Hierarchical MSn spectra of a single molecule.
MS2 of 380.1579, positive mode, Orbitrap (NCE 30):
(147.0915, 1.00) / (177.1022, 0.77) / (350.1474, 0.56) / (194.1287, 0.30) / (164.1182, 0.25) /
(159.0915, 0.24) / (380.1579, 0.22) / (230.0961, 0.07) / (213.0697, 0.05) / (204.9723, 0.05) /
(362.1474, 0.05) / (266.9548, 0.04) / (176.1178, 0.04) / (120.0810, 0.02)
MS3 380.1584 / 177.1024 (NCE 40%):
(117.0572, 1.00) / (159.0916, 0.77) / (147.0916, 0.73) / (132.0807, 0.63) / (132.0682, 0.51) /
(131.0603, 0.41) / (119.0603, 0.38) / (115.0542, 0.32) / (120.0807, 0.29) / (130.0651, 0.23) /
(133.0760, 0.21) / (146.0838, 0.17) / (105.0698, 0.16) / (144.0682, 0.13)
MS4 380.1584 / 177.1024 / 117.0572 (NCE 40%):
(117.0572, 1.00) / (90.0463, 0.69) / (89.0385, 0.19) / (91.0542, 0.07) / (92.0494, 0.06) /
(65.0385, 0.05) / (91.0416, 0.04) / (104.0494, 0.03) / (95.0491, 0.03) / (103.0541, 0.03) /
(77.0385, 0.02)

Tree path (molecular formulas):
C19H21F3N3O2+, minus C9H8F3NO gives C10H13N2O+, minus C2H6NO gives C8H7N+
State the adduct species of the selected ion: [M+H]+. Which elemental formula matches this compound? C19H20F3N3O2. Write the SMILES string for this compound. O=C(Cc1ccc(C(F)(F)F)cc1)N1CCc2[nH]cnc2C12CCOCC2.
